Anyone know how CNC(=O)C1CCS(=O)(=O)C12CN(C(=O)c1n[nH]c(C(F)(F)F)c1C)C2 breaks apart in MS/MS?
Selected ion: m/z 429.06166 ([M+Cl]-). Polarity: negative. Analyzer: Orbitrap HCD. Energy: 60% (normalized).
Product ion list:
41.99806 = 13.9
63.96191 = 7.9
75.99988 = 9.4
79.02964 = 48.9
129.02644 = 27.2
149.03255 = 100.0
192.03830 = 30.1
204.03819 = 9.4
